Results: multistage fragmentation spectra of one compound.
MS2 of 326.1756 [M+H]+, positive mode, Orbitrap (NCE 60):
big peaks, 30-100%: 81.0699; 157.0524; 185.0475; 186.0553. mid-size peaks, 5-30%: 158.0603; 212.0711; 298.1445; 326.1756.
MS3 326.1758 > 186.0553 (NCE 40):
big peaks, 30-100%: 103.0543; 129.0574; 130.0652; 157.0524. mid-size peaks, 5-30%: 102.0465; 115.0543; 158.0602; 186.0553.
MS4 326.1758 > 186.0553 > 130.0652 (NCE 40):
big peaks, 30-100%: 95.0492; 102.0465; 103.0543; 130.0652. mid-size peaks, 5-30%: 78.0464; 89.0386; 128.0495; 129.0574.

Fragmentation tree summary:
C20H24NO3+ -(C9H16O)-> C11H8NO2+ -(C2O2)-> C9H8N+
Provide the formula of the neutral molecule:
C20H23NO3
Canonical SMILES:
c12cc3cc(C(=O)C4CCC(OC)CC4)ccc3nc1OCCC2
